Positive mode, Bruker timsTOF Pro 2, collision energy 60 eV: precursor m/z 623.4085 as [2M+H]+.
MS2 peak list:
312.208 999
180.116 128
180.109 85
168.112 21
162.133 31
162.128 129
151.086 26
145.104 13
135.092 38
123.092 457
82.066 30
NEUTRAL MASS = 311.1998
FRAGMENTS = 312.208 C19H26N3O+; 180.116 C9H14N3O+; 162.128 C11H16N+; 135.092 C8H11N2+; 123.092 C7H11N2+
FORMULA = C19H25N3O
GROUPS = amide; benzene ring; pyrazole
SMILES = c1cccc(C2(CC)CN(C(=O)C(C)c3c(C)n[nH]c3C)C2)c1
